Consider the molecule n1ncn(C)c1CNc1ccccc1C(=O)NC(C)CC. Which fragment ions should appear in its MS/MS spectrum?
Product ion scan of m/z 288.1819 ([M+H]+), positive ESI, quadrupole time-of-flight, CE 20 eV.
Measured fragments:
      ProductMz  norm. int. [%]
===============================
        84.0558             3.1
       120.0446             2.3
       132.0449            15.9
       149.0716             8.2
       205.1346           100.0
       214.1087             2.6
       215.0937            31.1
       288.1826            18.5
Collision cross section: 170.6
